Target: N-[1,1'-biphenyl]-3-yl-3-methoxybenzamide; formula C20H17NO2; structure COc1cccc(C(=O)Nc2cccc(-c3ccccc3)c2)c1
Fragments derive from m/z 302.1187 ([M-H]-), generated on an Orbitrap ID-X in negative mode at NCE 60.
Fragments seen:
pic 41.998 / 19
pic 82.005 / 10
pic 92.026 / 100
pic 95.013 / 14
pic 108.021 / 25
pic 286.086 / 9
